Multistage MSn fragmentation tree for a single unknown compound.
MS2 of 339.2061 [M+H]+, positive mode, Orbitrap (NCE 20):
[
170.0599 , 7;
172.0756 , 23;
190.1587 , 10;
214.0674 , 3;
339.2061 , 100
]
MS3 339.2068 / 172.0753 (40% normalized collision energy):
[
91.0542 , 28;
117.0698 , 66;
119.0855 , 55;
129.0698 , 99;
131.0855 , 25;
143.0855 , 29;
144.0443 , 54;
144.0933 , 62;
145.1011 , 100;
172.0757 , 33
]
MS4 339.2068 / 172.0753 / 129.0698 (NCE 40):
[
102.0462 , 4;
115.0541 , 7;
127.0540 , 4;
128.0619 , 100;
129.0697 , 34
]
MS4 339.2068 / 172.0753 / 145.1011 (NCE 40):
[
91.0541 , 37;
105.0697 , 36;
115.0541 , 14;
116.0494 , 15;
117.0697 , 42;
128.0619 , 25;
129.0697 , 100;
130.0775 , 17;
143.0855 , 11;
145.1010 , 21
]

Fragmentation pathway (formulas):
C21H27N2O2+, minus C10H17NO gives C11H10NO+, minus CHNO gives C10H9+
State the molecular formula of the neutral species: C21H26N2O2. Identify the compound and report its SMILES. CCc1ccc(C2CCCN(C(=O)CCc3ccc(=O)[nH]c3)C2)cc1.
